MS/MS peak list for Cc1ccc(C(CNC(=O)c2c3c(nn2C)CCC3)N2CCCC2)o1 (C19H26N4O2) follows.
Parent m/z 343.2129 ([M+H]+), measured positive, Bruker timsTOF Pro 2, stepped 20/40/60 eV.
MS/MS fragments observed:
272.140 (44) [C15H18N3O2+]
150.055 (5) [C8H8NO2+]
149.071 (100) [C8H9N2O+]
123.092 (4) [C7H11N2+]
